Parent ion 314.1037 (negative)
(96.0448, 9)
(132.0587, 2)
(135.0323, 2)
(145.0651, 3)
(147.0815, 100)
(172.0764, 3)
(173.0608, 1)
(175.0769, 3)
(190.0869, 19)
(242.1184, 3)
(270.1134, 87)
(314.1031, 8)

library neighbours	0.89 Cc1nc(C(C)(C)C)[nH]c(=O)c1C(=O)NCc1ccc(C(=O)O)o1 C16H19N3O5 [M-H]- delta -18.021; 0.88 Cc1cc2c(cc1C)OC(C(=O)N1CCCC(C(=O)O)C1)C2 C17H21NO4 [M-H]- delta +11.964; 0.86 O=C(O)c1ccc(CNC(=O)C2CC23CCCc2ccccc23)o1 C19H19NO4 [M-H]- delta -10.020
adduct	[M-H]-
neutral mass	315.1107
candidate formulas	C17H17NO5 (+1.0 ppm), C10H14FN7O4 (+5.9 ppm), C13H18F5NS (+9.4 ppm); 47 CHNOPSFCl formulas within 10 ppm
formula	C17H17NO5
neutral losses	CO2 (carbon dioxide) to 270.1134
groups	carboxylic acid, amide, benzene ring, furan
smiles	Cc1cc2c(cc1C)OC(C(=O)NCc1ccc(C(=O)O)o1)C2
instrument	Bruker timsTOF Pro 2
collision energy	stepped 20/40/60 eV
ccs	184.3
